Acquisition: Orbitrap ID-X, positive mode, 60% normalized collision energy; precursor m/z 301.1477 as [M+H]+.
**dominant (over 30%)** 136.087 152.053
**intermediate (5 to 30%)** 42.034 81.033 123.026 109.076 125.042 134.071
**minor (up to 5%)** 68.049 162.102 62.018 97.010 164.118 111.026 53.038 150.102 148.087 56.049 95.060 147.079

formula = C16H20N4S
smiles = C1C(N2CCc3sccc3C2)CN1c1ncnc(C)c1C
